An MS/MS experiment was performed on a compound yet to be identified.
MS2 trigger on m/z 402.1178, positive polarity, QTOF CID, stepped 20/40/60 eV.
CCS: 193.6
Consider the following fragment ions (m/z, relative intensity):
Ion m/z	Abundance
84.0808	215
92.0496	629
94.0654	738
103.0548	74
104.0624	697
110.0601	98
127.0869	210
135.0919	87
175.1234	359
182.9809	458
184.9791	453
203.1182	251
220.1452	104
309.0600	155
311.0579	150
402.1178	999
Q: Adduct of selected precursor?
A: [M+H]+
Q: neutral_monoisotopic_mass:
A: 401.1103
Q: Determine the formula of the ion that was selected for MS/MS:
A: C20H25BrN3O+
Q: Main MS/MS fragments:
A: 203.1182 C12H15N2O+; 182.9809 C8H8Br+; 175.1234 C11H15N2+; 127.0869 C6H11N2O+; 104.0624 C8H8+; 94.0654 C6H8N+; 92.0496 C6H6N+; 84.0808 C5H10N+
Q: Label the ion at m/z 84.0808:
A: C5H10N+
Q: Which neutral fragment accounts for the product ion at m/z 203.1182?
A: C8H10BrN
Q: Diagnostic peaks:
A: 84.0808 = tetrahydropyridinium (piperidine type)
Q: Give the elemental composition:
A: C20H24BrN3O
Q: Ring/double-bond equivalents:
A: 10
Q: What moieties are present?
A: amide; tertiary amine; benzene ring; pyridine; piperidine; aryl bromide
Q: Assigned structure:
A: CC(NC(=O)C1CCCN(Cc2cccnc2)C1)c1ccc(Br)cc1
